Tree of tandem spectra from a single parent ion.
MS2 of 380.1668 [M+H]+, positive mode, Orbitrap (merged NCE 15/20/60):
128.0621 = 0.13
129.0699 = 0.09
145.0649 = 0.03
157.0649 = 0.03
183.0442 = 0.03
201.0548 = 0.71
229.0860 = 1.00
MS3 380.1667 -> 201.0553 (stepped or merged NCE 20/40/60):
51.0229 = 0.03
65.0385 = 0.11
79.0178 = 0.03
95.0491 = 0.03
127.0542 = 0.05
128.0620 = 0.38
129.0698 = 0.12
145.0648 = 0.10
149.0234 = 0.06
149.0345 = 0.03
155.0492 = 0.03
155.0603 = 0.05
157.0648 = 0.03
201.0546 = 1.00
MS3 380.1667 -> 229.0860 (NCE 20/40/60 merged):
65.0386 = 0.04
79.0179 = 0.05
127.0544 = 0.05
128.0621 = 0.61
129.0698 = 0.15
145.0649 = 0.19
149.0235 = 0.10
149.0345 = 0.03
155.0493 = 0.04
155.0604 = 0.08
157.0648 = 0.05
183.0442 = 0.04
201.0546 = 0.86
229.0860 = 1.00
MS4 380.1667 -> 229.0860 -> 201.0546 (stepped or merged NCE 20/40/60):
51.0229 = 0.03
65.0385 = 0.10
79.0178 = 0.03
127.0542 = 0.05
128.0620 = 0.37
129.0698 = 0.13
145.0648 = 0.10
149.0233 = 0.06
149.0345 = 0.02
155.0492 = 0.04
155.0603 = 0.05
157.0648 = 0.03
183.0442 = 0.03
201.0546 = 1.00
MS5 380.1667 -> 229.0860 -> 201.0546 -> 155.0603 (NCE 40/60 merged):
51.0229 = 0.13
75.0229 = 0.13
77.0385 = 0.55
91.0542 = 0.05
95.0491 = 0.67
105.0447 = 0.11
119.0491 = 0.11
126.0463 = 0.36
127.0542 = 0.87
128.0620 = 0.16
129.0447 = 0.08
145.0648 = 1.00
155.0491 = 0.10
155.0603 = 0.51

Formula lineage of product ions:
C20H24F2NO4+ -(C6H11F2NO)-> C14H13O3+ -(C2H4)-> C12H9O3+
{"formula": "C20H23F2NO4", "smiles": "CCOC(=O)c1ccc(-c2ccc(CN3CCC(O)(C(F)F)CC3)o2)cc1"}
